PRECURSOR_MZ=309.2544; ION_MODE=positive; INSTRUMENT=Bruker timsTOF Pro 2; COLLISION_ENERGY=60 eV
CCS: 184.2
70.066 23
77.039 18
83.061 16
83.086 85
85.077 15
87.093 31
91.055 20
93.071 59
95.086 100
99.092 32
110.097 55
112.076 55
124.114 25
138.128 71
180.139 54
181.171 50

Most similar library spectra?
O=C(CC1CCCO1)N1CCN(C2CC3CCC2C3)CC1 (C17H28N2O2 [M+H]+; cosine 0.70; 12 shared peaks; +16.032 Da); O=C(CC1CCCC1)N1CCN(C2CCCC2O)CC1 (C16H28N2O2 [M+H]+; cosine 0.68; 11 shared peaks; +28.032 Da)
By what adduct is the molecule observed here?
[M+H]+
Composition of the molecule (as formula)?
C18H32N2O2
Which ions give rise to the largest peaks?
138.128 C9H16N+, 110.097 C7H12N+, 95.086 C7H11+, 93.071 C7H9+, 83.086 C6H11+
Which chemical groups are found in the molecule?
amide; alcohol; tertiary amine; piperazine
Can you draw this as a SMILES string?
O=C(CC1CCCC1)N1CCN(CC2(O)CCCCC2)CC1
Identity:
2-cyclopentyl-1-{4-[(1-hydroxycyclohexyl)methyl]piperazin-1-yl}ethan-1-one
